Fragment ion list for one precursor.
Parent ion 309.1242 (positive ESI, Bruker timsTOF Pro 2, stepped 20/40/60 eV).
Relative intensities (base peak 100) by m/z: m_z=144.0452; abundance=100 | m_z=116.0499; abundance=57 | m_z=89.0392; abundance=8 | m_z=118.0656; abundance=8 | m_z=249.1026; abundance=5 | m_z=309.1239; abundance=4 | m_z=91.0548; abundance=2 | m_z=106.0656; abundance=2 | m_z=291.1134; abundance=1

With [M+H]+ as the ion type, we get M = 309.1242 - 1.0073 = 308.1169.
44 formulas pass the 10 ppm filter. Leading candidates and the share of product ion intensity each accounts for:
C15H17FN2O4 -1.0 ppm, 100%
C18H16N2O3 +2.7 ppm, 100%
C13H17ClN6O +5.5 ppm, 100%
C12H17N6O2P +6.0 ppm, 100%
C11H13FN8O2 +7.7 ppm, 100%
Parsimony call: C18H16N2O3 (+2.7 ppm, RDBE 12) beats C15H17FN2O4, which covers the fragments equally but needs more heteroatom kinds.
Product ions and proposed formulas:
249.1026 C16H13N2O+, loss of acetic acid (C2H4O2)
144.0452 C9H6NO+, loss of C9H11NO2
118.0656 C8H8N+, loss of C10H9NO3
116.0499 C8H6N+, loss of C10H11NO3
89.0392 C7H5+, loss of C11H12N2O3
Assign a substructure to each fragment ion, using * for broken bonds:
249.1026 *Cc1ccc(NC(=O)c2cccc3cc[nH]c23)cc1
144.0452 *C(=O)c1cccc2cc[nH]c12
118.0656 *c1cccc2cc[nH]c12
116.0499 *c1cccc2cc[nH]c12
In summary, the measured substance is O=C(O)CCc1ccc(NC(=O)c2cccc3cc[nH]c23)cc1, of composition C18H16N2O3.
